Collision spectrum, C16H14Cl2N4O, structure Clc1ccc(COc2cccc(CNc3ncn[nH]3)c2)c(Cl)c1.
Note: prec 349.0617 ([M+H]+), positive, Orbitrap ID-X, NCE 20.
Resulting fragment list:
Low abundance, below 5%: [107.0488 [C7H7O+]]
Less abundant, 5-30%: [158.9762 [C7H5Cl2+] / 265.0182 [C14H11Cl2O+]]
Abundant, above 30% of base peak: [349.0614 [C16H15Cl2N4O+]]
